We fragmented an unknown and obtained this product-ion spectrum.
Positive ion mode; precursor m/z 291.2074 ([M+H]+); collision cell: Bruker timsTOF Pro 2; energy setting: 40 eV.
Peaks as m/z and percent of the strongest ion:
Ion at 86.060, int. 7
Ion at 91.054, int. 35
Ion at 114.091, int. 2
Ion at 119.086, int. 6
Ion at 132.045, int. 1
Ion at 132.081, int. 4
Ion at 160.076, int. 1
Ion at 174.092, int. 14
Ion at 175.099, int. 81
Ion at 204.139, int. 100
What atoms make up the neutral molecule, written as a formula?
C17H26N2O2
Structure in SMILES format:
CCC(C(=O)N(C)CCN1CCOCC1)c1ccccc1
Identity:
N-methyl-N-[2-(morpholin-4-yl)ethyl]-2-phenylbutanamide
